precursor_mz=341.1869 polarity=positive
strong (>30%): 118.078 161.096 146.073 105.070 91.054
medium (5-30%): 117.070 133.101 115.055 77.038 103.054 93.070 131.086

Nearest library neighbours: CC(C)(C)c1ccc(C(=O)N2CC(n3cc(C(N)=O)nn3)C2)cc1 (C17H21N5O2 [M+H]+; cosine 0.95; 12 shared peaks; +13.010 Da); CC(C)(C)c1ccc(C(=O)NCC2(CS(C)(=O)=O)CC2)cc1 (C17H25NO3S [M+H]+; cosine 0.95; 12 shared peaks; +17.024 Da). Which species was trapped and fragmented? [M+H]+. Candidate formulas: C20H24N2O3 (+2.7 ppm), C20H27ClF2 (+7.9 ppm), C13H29N2O6P (+9.7 ppm); 42 CHNOPSFCl formulas within 10 ppm. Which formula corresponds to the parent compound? C20H24N2O3. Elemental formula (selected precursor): C20H25N2O3+. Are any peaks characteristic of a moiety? 77.038 = phenyl. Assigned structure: c1ccc(NC(=O)COC)c(NC(=O)c2ccc(C(C)(C)C)cc2)c1. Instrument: Bruker timsTOF Pro 2. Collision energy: 60 eV. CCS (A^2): 189.7.
